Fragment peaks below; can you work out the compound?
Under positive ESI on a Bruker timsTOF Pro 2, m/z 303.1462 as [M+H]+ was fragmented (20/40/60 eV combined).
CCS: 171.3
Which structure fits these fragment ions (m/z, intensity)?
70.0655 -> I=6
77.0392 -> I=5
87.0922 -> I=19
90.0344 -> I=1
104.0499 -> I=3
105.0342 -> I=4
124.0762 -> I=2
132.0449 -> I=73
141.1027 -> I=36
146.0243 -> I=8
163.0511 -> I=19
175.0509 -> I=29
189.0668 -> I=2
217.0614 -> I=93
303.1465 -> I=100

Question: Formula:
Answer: C15H18N4O3
Question: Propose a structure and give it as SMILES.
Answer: NC1CCN(C(=O)CCn2c(=O)[nH]c(=O)c3ccccc32)C1
